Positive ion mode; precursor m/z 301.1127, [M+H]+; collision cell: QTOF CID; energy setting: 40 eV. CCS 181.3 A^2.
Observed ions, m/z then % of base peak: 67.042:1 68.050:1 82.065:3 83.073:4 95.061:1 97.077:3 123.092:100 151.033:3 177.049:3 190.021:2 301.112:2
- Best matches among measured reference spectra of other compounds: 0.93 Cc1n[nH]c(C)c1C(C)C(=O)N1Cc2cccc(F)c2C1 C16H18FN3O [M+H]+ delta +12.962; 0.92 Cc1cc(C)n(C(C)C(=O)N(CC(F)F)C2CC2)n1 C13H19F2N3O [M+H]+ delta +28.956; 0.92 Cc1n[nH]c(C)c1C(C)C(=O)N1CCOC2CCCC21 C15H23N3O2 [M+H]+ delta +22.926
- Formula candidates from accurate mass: C20H13FN2 (-2.8 ppm), C15H16N4OS (+3.1 ppm), C11H24O5S2 (-3.6 ppm), C17H14F2N2O (-6.7 ppm), C9H19Cl2FN6 (+7.3 ppm); 42 CHNOPSFCl formulas within 10 ppm
- Formula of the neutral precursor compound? C15H16N4OS
- Compound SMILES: Cc1n[nH]c(C)c1C(C)C(=O)Nc1ccc2sncc2c1
